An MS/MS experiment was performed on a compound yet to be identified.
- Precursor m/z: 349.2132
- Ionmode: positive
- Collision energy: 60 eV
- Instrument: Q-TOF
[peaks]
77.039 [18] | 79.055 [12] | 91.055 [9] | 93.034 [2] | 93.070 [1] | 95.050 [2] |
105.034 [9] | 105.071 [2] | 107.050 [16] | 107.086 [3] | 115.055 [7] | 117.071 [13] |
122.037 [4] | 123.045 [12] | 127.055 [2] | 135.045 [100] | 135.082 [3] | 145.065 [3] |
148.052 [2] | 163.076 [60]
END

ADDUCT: [M+H]+
FORMULA: C19H28N2O4
SMILES: CC(C)(NCc1cccc2c1OCCCO2)C(=O)N1CCC(O)CC1
